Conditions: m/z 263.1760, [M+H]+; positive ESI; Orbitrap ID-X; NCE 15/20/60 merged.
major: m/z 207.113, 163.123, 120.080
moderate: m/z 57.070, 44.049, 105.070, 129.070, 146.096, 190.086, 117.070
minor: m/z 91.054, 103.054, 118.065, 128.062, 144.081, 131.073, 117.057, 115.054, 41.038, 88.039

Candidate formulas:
C15H22N2O2 (+2.3 ppm), C13H27O3P (-4.0 ppm), C14H27ClO2 (-4.7 ppm); 5 CHNOPSFCl formulas within 5 ppm
What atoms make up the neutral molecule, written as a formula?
C15H22N2O2
Proposed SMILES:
CC(C)(C)OC(=O)N1CCNC(c2ccccc2)C1
